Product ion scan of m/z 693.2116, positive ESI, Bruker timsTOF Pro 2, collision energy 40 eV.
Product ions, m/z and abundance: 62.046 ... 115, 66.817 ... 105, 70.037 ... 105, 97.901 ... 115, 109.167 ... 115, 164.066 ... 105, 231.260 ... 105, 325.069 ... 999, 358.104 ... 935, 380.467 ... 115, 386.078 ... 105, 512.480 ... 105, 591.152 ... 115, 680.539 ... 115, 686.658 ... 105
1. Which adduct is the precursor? [2M+Na]+
2. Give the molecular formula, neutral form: C16H18FN3O2S
3. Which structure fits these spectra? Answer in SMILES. CSCC1CCCN1C(=O)c1nn(-c2cccc(F)c2)cc1O
4. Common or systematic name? 1-(3-fluorophenyl)-3-{2-[(methylsulfanyl)methyl]pyrrolidine-1-carbonyl}-1H-pyrazol-4-ol
